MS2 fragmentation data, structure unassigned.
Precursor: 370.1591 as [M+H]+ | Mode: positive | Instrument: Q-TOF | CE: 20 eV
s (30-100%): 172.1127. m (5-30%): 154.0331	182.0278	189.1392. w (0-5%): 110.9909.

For [M+H]+ the neutral molecule weighs 370.1591 - 1.0073 = 369.1518.
Taking C20H23N3O2S from the 77 candidates at 10 ppm (+2.0 ppm error, RDBE 11).
How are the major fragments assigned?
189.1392 C12H17N2+, loss of C8H7NO2S
182.0278 C8H8NO2S+, loss of C12H16N2
172.1127 C12H14N+, loss of C8H10N2O2S
154.0331 C7H8NOS+, loss of C13H16N2O
110.9909 C5H3OS+, loss of C15H21N3O
The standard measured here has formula C20H23N3O2S and structure CCc1cccc2c(CCNC(=O)C(C)NC(=O)c3cccs3)c[nH]c12.
